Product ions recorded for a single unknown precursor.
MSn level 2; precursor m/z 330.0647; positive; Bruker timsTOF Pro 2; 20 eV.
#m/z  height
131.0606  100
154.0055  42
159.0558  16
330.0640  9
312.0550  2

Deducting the [M+H]+ adduct from the precursor gives 330.0647 - 1.0073 = 329.0574 Da.
Accurate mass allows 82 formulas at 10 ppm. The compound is C16H12ClN3O3 (+2.1 ppm, 12 rings plus double bonds).
Fragment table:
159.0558 C9H7N2O+, loss of C7H6ClNO2
154.0055 C7H5ClNO+, loss of C9H8N2O2
131.0606 C8H7N2+, loss of C8H6ClNO3
Here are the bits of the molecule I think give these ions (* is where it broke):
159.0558 *C(=O)Cc1n[nH]c2ccccc12
131.0606 *Cc1n[nH]c2ccccc12
Match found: C16H12ClN3O3 / O=C(Cc1n[nH]c2ccccc12)Nc1cc(Cl)cc(C(=O)O)c1
